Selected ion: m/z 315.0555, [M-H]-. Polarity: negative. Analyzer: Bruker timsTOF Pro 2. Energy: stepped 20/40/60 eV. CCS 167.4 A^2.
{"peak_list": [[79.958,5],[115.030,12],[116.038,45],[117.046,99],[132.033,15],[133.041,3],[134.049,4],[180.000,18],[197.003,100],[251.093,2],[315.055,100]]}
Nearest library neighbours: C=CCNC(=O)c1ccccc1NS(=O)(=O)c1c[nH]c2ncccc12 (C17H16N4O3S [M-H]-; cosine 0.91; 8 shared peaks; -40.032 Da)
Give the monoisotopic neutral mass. 316.0630
Formula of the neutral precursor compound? C14H12N4O3S
Suggested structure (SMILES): NC(=O)c1ccccc1NS(=O)(=O)c1c[nH]c2ncccc12
